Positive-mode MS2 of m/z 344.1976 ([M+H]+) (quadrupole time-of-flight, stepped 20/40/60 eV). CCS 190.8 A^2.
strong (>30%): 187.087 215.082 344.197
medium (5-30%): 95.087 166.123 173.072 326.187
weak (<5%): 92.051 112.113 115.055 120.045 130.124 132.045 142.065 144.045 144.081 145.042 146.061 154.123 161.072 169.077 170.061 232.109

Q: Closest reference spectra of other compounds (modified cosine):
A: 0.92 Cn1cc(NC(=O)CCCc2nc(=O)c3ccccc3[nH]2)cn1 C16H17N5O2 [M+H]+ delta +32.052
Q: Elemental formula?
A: C19H25N3O3
Q: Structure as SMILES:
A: OC(CNC(=O)CCCc1nc2ccccc2c(=O)[nH]1)C1CCCC1
